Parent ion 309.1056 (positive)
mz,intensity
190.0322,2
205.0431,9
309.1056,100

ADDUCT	[M+H]+
FORMULA	C18H16N2OS
FRAGMENTS	205.0431 C10H9N2OS+
SMILES	c1cccc(C(C)NC(=O)c2ccc(-c3cccs3)nc2)c1
NAME	N-(1-PHENYLETHYL)-6-(THIOPHEN-2-YL)PYRIDINE-3-CARBOXAMIDE
INSTRUMENT	Orbitrap ID-X
COLLISION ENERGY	NCE 20%
